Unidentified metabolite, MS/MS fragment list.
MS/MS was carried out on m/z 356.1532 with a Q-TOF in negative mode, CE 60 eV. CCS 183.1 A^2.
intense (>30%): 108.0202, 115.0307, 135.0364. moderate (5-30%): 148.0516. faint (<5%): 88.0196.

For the [M-H]- case the neutral comes to 356.1532 + 1.0073 = 357.1605 Da.
52 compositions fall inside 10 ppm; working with C18H20FN5O2 (+1.0 ppm; RDBE 11).
Formulas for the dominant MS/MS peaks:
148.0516 C7H6N3O-, loss of C11H13FN2O
135.0364 C7H4FN2-, loss of C11H15N3O2
115.0307 C7H3N2-, loss of C11H16FN3O2
108.0202 C4H2N3O-, loss of C14H17FN2O
88.0196 C6H2N-, loss of C12H17FN4O2
Structure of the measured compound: N-{3-[1-(2-cyano-3-fluorophenyl)piperidin-3-yl]-1H-pyrazol-4-yl}-2-methoxyacetamide, C18H20FN5O2, [nH]1cc(NC(=O)COC)c(C2CCCN(c3cccc(F)c3C#N)C2)n1.
